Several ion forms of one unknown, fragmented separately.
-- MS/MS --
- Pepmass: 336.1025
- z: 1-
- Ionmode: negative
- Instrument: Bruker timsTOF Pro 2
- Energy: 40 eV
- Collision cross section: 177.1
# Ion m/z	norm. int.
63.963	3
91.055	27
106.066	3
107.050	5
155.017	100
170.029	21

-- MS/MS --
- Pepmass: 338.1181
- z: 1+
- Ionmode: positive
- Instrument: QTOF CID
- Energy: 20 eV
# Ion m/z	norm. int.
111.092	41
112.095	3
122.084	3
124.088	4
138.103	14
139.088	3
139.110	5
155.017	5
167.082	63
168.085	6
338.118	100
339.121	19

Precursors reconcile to 337.1098 from 336.1025 as [M-H]-, 337.1108 from 338.1181 as [M+H]+.
Q: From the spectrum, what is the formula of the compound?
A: C15H19N3O4S
Q: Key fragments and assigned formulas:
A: from the [M-H]- precursor, 170.029 C7H8NO2S-, 155.017 C7H7O2S-, 91.055 C7H7-, 63.963 O2S-
Q: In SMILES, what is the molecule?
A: Cc1ccc(S(=O)(=O)NC(C(=O)O)c2c(C)nn(C)c2C)cc1
